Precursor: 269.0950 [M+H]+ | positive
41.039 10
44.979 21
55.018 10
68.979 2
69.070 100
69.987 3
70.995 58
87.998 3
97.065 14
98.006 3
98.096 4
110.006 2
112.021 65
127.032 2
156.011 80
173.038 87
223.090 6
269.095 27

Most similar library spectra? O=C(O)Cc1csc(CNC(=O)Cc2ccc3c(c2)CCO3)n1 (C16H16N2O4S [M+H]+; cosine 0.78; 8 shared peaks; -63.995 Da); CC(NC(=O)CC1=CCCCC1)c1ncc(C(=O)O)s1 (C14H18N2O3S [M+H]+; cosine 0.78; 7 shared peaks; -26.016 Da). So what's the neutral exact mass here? 268.0882. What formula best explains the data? C12H16N2O3S. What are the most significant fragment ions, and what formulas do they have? 223.090 C11H15N2OS+, 173.038 C6H9N2O2S+, 156.011 C6H6NO2S+, 112.021 C5H6NS+, 97.065 C6H9O+, 69.070 C5H9+, 55.018 C3H3O+, 41.039 C3H5+. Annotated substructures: carboxylic acid, amide, thiazole. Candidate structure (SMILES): O=C(O)Cc1csc(CNC(=O)C2CCCC2)n1. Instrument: Orbitrap ID-X, MSn scans merged into one pseudo-MS2. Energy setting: stepped or merged NCE 20/30/40/60.
